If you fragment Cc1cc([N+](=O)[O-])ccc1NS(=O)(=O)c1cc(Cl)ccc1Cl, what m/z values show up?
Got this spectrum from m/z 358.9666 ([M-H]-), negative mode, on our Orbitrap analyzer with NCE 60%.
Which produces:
big peaks [over 30%] | 151.0513 / 144.9617 / 150.0434 / 45.9931
mid-size peaks [5 to 30%] | 77.9652 / 120.0454 / 160.9567
small peaks [up to 5%] | 124.9799 / 223.0515 / 121.0532 / 208.9240 / 92.0502
